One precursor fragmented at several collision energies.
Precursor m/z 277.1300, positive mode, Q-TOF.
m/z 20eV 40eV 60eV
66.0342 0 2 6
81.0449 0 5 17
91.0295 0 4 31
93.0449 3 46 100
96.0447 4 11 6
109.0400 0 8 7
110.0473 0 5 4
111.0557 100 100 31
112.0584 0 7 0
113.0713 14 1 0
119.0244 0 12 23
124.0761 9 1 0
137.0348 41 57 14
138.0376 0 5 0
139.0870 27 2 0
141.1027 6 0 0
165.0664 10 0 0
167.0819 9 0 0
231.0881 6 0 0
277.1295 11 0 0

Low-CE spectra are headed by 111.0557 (C5H7N2O+); high-CE spectra are headed by 93.0449 (C5H5N2+).
Adduct: [M+H]+
Fragments: 165.0664 C8H9N2O2+; 139.0870 C7H11N2O+; 137.0348 C6H5N2O2+; 119.0244 C6H3N2O+; 113.0713 C5H9N2O+; 111.0557 C5H7N2O+; 96.0447 C5H6NO+; 93.0449 C5H5N2+
Formula: C13H16N4O3
Smiles: CCOc1ncccc1NC(=O)NCc1cc(C)no1
